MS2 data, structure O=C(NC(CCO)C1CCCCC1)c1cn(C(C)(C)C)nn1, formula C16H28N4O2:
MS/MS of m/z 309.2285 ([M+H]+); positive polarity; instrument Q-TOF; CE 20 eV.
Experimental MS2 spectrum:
81.0710 5 C6H9+
85.0407 7
113.0468 25 C3H5N4O+
123.1178 8 C9H15+
141.1280 4 C9H17O+
153.1395 4
169.1090 10 C7H13N4O+
180.1387 3
197.1292 2
197.1653 22
208.1340 9
225.1601 24
235.1563 11 C12H19N4O+
253.1666 100 C12H21N4O2+
291.2194 3 C16H27N4O+
309.2296 50 C16H29N4O2+
CCS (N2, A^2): 183.1
